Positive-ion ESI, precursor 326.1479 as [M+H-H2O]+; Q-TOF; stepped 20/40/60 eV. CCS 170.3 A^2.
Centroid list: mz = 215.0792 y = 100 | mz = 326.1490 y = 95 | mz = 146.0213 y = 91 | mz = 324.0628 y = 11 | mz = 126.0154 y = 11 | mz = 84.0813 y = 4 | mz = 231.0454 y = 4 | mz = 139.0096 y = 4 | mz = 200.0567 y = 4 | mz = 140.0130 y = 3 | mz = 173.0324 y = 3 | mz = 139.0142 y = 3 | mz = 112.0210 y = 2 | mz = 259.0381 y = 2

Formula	C16H20F3N3O2
Fragments	215.0792 C10H10F3N2+, 146.0213 C6H3F3N+, 139.0096 C6HF2N2+, 126.0154 C6H2F2N+, 84.0813 C5H10N+
Rdbe	7
Smiles	CCCC(=O)N1CCCCC1C(=O)Nc1cc(C(F)(F)F)ccn1
